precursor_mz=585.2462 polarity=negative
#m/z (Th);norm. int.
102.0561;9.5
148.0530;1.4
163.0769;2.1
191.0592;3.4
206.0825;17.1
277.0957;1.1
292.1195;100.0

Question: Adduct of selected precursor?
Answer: [2M-H]-
Question: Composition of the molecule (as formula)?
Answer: C15H19NO5
Question: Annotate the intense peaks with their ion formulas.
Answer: 292.1195 C15H18NO5-, 206.0825 C11H12NO3-, 102.0561 C4H8NO2-
Question: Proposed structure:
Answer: COc1ccc2c(c1)CC(C(=O)NCC(C)C(=O)O)CO2
Question: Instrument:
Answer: Bruker timsTOF Pro 2
Question: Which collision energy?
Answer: 40 eV
Question: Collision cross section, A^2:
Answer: 230.2
